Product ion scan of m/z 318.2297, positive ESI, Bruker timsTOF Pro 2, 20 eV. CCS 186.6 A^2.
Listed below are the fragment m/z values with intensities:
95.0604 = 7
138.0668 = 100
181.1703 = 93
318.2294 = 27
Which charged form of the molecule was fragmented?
[M+H]+
Which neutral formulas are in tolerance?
C14H28FN5O2 (-0.9 ppm), C17H27N5O (+2.7 ppm), C12H27F4N5 (+6.8 ppm), C14H31N5OS (-7.9 ppm); 8 CHNOPSFCl formulas within 10 ppm
Composition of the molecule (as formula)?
C17H27N5O
Interpreted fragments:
181.1703 C11H21N2+; 138.0668 C6H8N3O+; 95.0604 C5H7N2+
Any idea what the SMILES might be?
Cn1ccnc1CNC(=O)N1CCN(C2CC3CCC2C3)CC1
Which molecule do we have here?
4-{bicyclo[2.2.1]heptan-2-yl}-N-[(1-methyl-1H-imidazol-2-yl)methyl]piperazine-1-carboxamide
